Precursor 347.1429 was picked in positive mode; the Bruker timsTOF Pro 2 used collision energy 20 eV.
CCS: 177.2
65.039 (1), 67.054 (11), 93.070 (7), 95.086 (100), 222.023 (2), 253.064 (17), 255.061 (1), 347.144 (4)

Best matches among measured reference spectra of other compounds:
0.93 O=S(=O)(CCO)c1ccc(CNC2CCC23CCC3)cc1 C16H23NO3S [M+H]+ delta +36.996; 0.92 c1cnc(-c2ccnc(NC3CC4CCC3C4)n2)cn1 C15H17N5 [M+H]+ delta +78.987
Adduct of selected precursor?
[M+H]+
Which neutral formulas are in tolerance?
C12H21F3N2O6 (+1.3 ppm), C18H22N2O3S (+1.5 ppm), C13H17F3N6O2 (-2.6 ppm), C10H27ClN6OS2 (-5.8 ppm), C11H19FN8O2S (+5.9 ppm); 78 CHNOPSFCl formulas within 10 ppm
Anyone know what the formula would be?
C18H22N2O3S
Deduce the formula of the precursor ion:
C18H23N2O3S+
Structure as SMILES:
Cc1nc(S(=O)(=O)N(C)C(C2CC2)C2CC2)c(-c2ccccc2)o1
